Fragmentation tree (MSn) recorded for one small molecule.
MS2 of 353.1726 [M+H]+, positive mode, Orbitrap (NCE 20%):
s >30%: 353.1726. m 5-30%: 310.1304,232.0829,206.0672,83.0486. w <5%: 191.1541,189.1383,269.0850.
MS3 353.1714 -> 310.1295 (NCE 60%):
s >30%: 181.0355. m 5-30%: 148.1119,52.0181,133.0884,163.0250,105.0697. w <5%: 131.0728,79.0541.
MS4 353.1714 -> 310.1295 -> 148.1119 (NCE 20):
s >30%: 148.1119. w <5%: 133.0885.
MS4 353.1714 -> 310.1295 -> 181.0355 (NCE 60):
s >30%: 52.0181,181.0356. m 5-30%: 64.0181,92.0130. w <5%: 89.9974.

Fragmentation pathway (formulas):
C18H21N6O2+ -(C2H5N)-> C16H16N5O2+ -(C6H2N4O2)-> C10H14N+
formula	C18H20N6O2
smiles	Cc1cccc(N2CCN(C(=O)c3[nH]nc4c(=O)[nH]cnc34)CC2)c1C
